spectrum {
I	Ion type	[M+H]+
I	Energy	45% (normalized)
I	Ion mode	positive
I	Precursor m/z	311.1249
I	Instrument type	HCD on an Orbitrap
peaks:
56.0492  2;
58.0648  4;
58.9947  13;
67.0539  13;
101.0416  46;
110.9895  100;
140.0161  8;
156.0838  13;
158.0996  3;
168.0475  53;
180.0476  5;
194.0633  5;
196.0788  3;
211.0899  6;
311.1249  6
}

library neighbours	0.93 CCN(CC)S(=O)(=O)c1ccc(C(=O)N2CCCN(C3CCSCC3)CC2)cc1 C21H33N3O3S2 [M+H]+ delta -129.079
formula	C15H22N2OS2
fragments	211.0899 C10H15N2OS+, 168.0475 C8H10NOS+, 156.0838 C8H14NS+, 140.0161 C6H6NOS+, 110.9895 C5H3OS+, 101.0416 C5H9S+, 67.0539 C5H7+, 58.9947 C2H3S+
groups	amide; tertiary amine; thioether; thiophene
smiles	O=C(c1cccs1)N1CCCN(C2CCSCC2)CC1
